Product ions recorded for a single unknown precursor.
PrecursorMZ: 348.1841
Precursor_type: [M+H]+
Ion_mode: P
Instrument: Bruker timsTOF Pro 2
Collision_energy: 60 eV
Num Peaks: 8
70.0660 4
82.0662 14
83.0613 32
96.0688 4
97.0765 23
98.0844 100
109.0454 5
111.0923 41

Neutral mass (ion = [M+H]+): 348.1841 - 1.0073 = 347.1768 Da.
formula_candidates=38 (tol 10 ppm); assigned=C17H22FN5O2; error=+3.1 ppm; rdbe=9
Interpretation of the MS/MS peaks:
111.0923 C6H11N2+, loss of C11H12FN3O2
109.0454 C7H6F+, loss of C10H17N5O2; fluorobenzyl
98.0844 C5H10N2+, loss of C12H13FN3O2
97.0765 C5H9N2+, loss of C12H14FN3O2
83.0613 C4H7N2+, loss of C13H16FN3O2
82.0662 C5H8N+, loss of C12H15FN4O2
70.0660 C4H8N+, loss of C13H15FN4O2
For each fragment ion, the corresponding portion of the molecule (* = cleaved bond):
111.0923 *CN1CCN(C)C(*)C1
109.0454 *Cc1ccccc1F
98.0844 *C1CN(*)CCN1C
97.0765 *C1CN(*)CCN1C
Assigned: N-[(2-fluorophenyl)methyl]-2-[4-methyl-3-(3-methyl-1,2,4-oxadiazol-5-yl)piperazin-1-yl]acetamide / C17H22FN5O2 / Cc1noc(C2CN(CC(=O)NCc3ccccc3F)CCN2C)n1
Stereochemistry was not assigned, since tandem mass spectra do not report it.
